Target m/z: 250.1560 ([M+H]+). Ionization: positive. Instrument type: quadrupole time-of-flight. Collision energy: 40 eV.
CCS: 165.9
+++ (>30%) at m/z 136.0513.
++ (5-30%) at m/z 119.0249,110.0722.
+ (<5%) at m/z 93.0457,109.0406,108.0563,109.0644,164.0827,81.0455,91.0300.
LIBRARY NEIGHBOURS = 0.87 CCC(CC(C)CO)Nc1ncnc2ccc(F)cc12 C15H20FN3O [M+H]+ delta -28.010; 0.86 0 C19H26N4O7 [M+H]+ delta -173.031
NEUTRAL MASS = 249.1477
CANDIDATE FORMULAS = C10H20FN3O3 (-0.6 ppm), C11H24NO3P (-2.6 ppm), C12H24ClNO2 (-3.3 ppm), C13H19N3O2 (+4.0 ppm); 6 CHNOPSFCl formulas within 10 ppm
FORMULA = C13H19N3O2
SMILES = CC(C)C1OCCC1C(=O)Nc1ccc(N)nc1
